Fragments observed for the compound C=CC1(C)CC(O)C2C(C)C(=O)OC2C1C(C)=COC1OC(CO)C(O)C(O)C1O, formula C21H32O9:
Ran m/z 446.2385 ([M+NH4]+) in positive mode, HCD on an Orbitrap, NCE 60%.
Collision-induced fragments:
- strong, over 30%: 85.028 [C4H5O2+] / 105.070 [C8H9+] / 107.085 [C8H11+] / 119.085 [C9H11+] / 142.078 [C11H10+] / 145.101 [C11H13+] / 157.101 [C12H13+]
- medium, 5 to 30%: 97.065 [C6H9O+] / 133.101 [C10H13+] / 143.086 [C11H11+] / 147.117 [C11H15+] / 185.133 [C14H17+]
